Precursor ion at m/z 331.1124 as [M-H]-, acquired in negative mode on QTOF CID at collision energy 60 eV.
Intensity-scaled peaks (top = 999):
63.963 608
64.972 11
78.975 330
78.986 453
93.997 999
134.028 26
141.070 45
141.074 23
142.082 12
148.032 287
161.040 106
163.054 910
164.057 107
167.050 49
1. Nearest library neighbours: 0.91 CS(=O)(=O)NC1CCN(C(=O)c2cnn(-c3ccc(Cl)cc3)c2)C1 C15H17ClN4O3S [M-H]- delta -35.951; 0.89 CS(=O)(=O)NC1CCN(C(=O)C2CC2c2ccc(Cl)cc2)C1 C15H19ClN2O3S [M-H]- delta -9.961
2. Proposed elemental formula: C17H20N2O3S
3. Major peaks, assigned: 167.050 C12H7O-; 163.054 C5H11N2O2S-; 93.997 CH4NO2S-; 78.986 CH3O2S-; 78.975 HNO2S-; 63.963 O2S-
4. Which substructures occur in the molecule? amide, sulfonamide, benzene ring, pyrrolidine
5. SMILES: CS(=O)(=O)NC1CCN(C(=O)Cc2cccc3ccccc23)C1
